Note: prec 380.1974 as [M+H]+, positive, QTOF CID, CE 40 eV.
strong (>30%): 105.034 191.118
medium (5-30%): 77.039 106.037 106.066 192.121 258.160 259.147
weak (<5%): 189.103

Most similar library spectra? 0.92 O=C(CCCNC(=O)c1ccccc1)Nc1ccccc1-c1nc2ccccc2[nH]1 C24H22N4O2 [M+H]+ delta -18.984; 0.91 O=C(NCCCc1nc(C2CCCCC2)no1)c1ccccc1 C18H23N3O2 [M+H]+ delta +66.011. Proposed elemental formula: C22H25N3O3. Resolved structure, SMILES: Cc1cc(NC(=O)CCCNC(=O)c2ccccc2)ccc1N1CCCC1=O.
